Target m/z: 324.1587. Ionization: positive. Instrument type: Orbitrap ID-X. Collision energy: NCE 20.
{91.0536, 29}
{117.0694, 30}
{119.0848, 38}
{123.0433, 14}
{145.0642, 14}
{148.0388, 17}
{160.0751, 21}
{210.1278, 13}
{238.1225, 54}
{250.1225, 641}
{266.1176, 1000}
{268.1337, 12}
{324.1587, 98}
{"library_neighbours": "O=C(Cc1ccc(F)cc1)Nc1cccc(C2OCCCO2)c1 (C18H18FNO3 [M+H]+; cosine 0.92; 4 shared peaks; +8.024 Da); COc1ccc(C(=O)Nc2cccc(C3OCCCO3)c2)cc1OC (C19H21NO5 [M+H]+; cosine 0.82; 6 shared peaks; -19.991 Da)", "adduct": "[M+H]+", "neutral_mass": "323.1521", "candidate_formulas": "C14H22N5O2P (+1.0 ppm), C20H21NO3 (-2.2 ppm), C13H18FN7O2 (+2.5 ppm); 18 CHNOPSFCl formulas within 5 ppm", "formula": "C20H21NO3", "fragments": "266.1176 C17H16NO2+, 250.1225 C17H16NO+, 238.1225 C16H16NO+, 119.0848 C9H11+, 117.0694 C9H9+", "diagnostic_ions": "91.0536 = benzyl/tropylium", "smiles": "O=C(Nc1cccc(C2OCCCO2)c1)C1(c2ccccc2)CC1"}
